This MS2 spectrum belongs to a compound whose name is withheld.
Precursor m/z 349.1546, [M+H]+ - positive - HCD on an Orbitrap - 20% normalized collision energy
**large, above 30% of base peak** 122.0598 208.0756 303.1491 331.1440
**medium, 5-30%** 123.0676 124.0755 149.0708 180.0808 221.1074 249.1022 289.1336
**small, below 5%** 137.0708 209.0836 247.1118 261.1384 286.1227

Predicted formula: C21H20N2O3. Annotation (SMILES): OC(C(=O)NN=C(C)c1ccc(C)o1)(c1ccccc1)c1ccccc1.
